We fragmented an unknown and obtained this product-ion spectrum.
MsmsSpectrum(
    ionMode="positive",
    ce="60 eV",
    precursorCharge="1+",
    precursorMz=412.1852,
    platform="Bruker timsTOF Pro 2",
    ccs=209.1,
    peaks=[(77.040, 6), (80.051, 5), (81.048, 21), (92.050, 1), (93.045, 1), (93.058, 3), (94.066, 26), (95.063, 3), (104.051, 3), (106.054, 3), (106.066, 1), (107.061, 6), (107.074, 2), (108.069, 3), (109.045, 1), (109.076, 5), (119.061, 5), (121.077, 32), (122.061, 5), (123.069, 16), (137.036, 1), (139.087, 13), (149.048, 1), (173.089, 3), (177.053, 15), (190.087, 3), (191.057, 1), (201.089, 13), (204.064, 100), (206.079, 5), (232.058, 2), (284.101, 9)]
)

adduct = [M+H]+
fragments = 206.079 C9H11F3NO+; 204.064 C9H9F3NO+; 190.087 C11H12NO2+; 177.053 C8H8F3O+; 109.076 C6H9N2+
formula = C20H24F3N3O3
groups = amide; benzene ring; pyrazole; trifluoromethyl
smiles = Cc1cc(NC(=O)C2CCOC2c2cnn(C(C)C)c2)ccc1OCC(F)(F)F
